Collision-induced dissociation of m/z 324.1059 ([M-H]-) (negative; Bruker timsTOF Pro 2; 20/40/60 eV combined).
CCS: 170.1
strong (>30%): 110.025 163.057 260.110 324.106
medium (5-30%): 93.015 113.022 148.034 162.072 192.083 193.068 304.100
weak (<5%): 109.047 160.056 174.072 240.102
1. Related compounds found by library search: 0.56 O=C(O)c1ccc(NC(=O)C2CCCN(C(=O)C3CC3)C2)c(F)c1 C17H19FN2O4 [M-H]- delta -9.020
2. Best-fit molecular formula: C16H17F2NO4
3. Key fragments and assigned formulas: 304.100 C16H15FNO4-, 192.083 C11H11FNO-, 174.072 C11H9FN-, 163.057 C10H8FO-, 162.072 C10H9FN-, 160.056 C10H7FN-, 113.022 C6H3F2-, 93.015 C6H2F-
4. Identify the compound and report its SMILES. C(=O)(O)C1CC1C(=O)NC1(c2ccc(F)cc2F)CCOCC1
